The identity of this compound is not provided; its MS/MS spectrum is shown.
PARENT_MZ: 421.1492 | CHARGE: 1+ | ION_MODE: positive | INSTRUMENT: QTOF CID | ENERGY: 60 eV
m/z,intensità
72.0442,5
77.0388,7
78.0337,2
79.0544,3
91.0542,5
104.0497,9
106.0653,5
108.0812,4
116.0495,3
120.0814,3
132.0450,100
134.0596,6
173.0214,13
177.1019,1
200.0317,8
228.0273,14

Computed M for [M+H]+: 421.1492 - 1.0073 = 420.1419
198 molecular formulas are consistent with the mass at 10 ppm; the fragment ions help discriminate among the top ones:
C15H17FN10O4 +0.2 ppm, 100%
C17H20F4N4O4 -0.3 ppm, 100%
C16H21N8O4P -1.0 ppm, 100%
C20H19F3N4O3 +2.4 ppm, 100%
Equal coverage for C20H19F3N4O3 and C15H17FN10O4 in the MS/MS; the formula we report is C20H19F3N4O3 (+2.4 ppm, RDBE 12).
Fragment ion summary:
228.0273 C10H5F3NO2+, loss of C10H15N3O
200.0317 C9H5F3NO+, loss of C11H15N3O2
134.0596 C8H8NO+, loss of C12H12F3N3O2
104.0497 C7H6N+, loss of C13H14F3N3O3
91.0542 C7H7+, loss of C13H13F3N4O3; benzyl/tropylium
77.0388 C6H5+, loss of C14H15F3N4O3; phenyl
72.0442 C3H6NO+, loss of C17H14F3N3O2
Q: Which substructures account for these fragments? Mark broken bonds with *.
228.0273 *C(=O)c1cc2c(OC(F)(F)F)cccc2[nH]1
200.0317 *c1cc2c(OC(F)(F)F)cccc2[nH]1
91.0542 *Cc1cccc(*)c1
77.0388 *c1cccc(*)c1
Identification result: N-({3-[(dimethylcarbamoyl)amino]phenyl}methyl)-4-(trifluoromethoxy)-1H-indole-2-carboxamide (C20H19F3N4O3) with SMILES CN(C)C(=O)Nc1cccc(CNC(=O)c2cc3c(OC(F)(F)F)cccc3[nH]2)c1.
